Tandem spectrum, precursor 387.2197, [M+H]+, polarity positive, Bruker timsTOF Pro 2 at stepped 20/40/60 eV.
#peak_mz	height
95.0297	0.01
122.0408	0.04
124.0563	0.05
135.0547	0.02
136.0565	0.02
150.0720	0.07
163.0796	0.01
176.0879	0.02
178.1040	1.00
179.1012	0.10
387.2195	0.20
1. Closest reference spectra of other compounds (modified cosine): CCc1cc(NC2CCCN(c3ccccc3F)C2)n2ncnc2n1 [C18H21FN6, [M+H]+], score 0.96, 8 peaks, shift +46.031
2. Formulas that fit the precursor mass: C21H27FN4O2 (+1.6 ppm), C17H32F2O7 (+2.1 ppm), C14H32FN4O5P (+7.7 ppm), C18H28F6N2 (-8.4 ppm), C12H31ClN8O4 (-8.4 ppm); 66 CHNOPSFCl formulas within 10 ppm
3. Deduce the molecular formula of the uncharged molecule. C21H27FN4O2
4. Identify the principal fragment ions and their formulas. 178.1040 C11H13FN+, 150.0720 C9H9FN+, 124.0563 C7H7FN+, 122.0408 C7H5FN+
5. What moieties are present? amide, aniline nitrogen, benzene ring, piperidine, pyrazole, aryl fluoride
6. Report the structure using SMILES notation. CC1Cc2c(C(=O)N(C)C3CCN(c4cccc(F)c4)CC3)n[nH]c2C(C)O1
